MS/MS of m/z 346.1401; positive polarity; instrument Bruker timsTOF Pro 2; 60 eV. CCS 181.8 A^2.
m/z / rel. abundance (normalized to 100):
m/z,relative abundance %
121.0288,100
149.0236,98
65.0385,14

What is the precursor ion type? [M+H]+. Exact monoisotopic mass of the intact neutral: 345.1325. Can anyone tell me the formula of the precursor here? C17H20N3O5+. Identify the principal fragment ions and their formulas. 149.0236 C8H5O3+, 121.0288 C7H5O2+, 65.0385 C5H5+. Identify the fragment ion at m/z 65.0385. C5H5+. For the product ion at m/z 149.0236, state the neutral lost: C9H15N3O2. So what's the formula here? C17H19N3O5. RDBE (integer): 10. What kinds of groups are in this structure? amide; benzene ring; morpholine. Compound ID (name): 4-(1,3-dioxaindane-5-carbonyl)-3-[5-(propan-2-yl)-1,3,4-oxadiazol-2-yl]morpholine. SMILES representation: c1c(C(=O)N2CCOCC2c2nnc(C(C)C)o2)ccc2c1OCO2.
